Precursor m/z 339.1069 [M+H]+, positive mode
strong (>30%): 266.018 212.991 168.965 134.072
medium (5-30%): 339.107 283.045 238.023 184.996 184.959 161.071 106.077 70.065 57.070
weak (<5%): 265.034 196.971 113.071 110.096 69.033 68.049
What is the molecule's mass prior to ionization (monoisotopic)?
338.0994
Identify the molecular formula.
C16H23BrN2O
Which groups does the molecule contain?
secondary amine; tertiary amine; benzene ring; piperidine; aryl bromide
Annotated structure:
CCOc1ccc(Br)cc1CNC1CN2CCC1CC2
Instrument:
Orbitrap ID-X
Energy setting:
NCE 45%
